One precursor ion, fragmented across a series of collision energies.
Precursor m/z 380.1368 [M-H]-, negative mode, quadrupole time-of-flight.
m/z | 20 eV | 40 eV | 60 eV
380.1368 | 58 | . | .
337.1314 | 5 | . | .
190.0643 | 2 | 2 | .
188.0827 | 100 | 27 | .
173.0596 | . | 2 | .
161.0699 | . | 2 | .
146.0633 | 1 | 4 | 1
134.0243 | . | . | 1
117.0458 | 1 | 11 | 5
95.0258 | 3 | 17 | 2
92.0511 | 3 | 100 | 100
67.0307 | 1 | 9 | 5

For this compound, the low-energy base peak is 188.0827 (C10H10N3O-) and the high-energy base peak is 92.0511 (C6H6N-).
FRAGMENTS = 188.0827 C10H10N3O-; 117.0458 C7H5N2-; 95.0258 C4H3N2O-; 92.0511 C6H6N-
FORMULA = C19H19N5O4
SMILES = N1=C(C(=O)Nc2cccc(OCC(N)=O)c2)NC(C)C(=O)N1c1ccccc1
